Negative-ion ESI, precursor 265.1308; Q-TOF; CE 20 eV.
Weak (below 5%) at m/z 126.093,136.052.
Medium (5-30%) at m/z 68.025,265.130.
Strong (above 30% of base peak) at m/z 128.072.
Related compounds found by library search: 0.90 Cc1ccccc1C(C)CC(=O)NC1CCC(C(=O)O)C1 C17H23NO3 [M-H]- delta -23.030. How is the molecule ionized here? [M-H]-. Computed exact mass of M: 266.1379. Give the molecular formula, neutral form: C12H18N4O3. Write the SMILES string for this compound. O=C(O)CN(C(=O)CCCn1cncn1)C1CCC1. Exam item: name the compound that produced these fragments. 2-[N-cyclobutyl-4-(1H-1,2,4-triazol-1-yl)butanamido]acetic acid.
